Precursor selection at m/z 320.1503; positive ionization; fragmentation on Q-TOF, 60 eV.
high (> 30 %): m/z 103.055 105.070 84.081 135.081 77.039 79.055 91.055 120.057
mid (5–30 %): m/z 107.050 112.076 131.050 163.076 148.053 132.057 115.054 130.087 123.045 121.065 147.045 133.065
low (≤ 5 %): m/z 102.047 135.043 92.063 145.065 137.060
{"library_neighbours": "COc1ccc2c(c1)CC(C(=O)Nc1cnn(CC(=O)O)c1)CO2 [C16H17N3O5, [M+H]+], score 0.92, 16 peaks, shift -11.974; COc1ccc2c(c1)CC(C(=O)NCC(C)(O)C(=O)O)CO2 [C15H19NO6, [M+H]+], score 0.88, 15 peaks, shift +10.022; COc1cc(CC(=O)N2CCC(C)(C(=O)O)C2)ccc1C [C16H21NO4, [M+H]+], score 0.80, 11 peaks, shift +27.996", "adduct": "[M+H]+", "candidate_formulas": "C17H21NO5 (+3.3 ppm), C7H23Cl2N9O (+8.7 ppm), C13H23FN3O3P (-9.7 ppm); 33 CHNOPSFCl formulas within 10 ppm", "formula": "C17H21NO5", "fragments": "135.081 C9H11O+, 105.070 C8H9+, 103.055 C8H7+, 84.081 C5H10N+, 77.039 C6H5+", "diagnostic_ions": "91.055 = benzyl/tropylium, 84.081 = tetrahydropyridinium (piperidine type), 77.039 = phenyl", "name": "1-(6-methoxy-3,4-dihydro-2H-1-benzopyran-3-carbonyl)piperidine-3-carboxylic acid", "smiles": "COc1ccc2c(c1)CC(C(=O)N1CCCC(C(=O)O)C1)CO2"}
